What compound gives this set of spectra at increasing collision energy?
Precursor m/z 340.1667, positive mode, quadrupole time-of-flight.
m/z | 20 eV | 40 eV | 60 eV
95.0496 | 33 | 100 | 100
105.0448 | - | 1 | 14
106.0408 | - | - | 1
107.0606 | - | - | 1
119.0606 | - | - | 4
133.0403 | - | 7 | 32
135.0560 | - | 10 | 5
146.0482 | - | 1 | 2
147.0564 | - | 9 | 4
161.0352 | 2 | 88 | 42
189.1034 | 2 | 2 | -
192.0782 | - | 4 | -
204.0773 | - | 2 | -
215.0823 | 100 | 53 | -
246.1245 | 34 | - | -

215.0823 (C12H11N2O2+) dominates at low energy and 95.0496 (C6H7O+) at high energy.
Q: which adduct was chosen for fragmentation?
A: [M+H]+
Q: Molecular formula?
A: C19H21N3O3
Q: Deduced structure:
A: Cc1ccc(CN(C)C(=O)c2ccc3c(c2)[nH]c(=O)n3CC2CC2)o1
